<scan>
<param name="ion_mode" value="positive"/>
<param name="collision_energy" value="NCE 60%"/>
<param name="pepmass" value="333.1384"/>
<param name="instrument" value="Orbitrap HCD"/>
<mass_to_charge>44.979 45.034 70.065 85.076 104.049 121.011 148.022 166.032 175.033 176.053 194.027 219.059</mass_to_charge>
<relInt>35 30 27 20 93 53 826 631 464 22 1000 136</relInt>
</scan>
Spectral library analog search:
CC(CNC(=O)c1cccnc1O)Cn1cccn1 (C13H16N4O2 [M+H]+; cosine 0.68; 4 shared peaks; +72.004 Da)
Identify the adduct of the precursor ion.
[M+H]+
Neutral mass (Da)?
332.1307
Formula:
C16H20N4O2S
Double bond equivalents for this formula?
9
Suggested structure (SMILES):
CCNC(=O)N1CCN(C(=O)c2nsc3ccc(C)cc23)CC1
